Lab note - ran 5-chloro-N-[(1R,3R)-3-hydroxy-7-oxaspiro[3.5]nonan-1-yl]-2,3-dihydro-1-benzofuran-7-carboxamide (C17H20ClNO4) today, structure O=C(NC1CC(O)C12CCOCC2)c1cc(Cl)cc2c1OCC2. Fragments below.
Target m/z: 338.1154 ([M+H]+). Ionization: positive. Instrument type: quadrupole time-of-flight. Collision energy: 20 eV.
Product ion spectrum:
major (over 30%): 181.0058 [C9H6ClO2+]; 338.1159 [C17H21ClNO4+] | moderate (5 to 30%): 198.0323 [C9H9ClNO2+]; 320.1055 [C17H19ClNO3+] | minor (up to 5%): 123.0812 [C8H11O+]; 140.1080 [C8H14NO+]; 210.0326 [C10H9ClNO2+]; 290.0951 [C16H17ClNO2+]
CCS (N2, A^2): 177.0
